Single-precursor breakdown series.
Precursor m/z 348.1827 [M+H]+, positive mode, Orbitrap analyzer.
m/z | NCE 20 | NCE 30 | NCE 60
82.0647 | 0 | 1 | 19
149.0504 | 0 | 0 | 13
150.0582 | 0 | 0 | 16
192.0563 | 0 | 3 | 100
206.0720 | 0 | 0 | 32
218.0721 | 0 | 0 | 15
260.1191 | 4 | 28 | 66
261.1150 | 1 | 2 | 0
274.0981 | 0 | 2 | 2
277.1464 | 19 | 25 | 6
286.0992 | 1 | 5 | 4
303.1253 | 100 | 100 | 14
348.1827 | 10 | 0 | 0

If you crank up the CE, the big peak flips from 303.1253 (C15H16FN4O2+) to 192.0563 (C9H7FN3O+).
fragments: 303.1253 C15H16FN4O2+; 277.1464 C14H18FN4O+; 260.1191 C14H15FN3O+; 218.0721 C11H9FN3O+; 206.0720 C10H9FN3O+; 192.0563 C9H7FN3O+; 82.0647 C5H8N+
formula: C17H22FN5O2
smiles: c1(F)ccccc1-n1c(CC2CCN(C(=O)NCC)CC2)n[nH]c1=O
